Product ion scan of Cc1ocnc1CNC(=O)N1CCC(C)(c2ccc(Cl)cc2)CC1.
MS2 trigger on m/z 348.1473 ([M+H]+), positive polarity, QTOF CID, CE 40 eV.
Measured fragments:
strong (>30%): 96.0449 [C5H6NO+] 151.0316 [C9H8Cl+] 194.0742 [C11H13ClN+] 210.1052 [C12H17ClN+] 236.0851 [C13H15ClNO+]
medium (5-30%): 165.0475 [C10H10Cl+] 193.0781 [C12H14Cl+] 253.1110 [C13H18ClN2O+]
Ion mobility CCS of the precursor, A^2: 183.2
